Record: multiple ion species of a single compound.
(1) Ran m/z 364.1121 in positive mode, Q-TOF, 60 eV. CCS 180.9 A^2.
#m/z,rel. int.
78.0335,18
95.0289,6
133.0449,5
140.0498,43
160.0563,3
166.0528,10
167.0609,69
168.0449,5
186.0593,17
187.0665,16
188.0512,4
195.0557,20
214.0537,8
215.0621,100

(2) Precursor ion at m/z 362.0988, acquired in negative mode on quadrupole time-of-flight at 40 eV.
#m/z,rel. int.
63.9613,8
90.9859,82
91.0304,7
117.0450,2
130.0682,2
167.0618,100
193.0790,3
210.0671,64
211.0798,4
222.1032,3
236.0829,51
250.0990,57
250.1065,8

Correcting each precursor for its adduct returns 363.1048 from 364.1121 as [M+H]+; 363.1061 from 362.0988 as [M-H]-.
Q: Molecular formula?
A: C17H18FN3O3S
Q: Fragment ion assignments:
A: from the [M-H]- precursor, 250.0990 C15H12N3O-; 236.0829 C14H10N3O-; 210.0671 C12H8N3O-; 167.0618 C11H7N2-; 90.9859 C2H3O2S-
Q: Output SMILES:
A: CC1CN(C(=O)c2cccnc2Nc2ccccc2F)CCS1(=O)=O
Q: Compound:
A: 4-{2-[(2-fluorophenyl)amino]pyridine-3-carbonyl}-2-methyl-1lambda6-thiomorpholine-1,1-dione
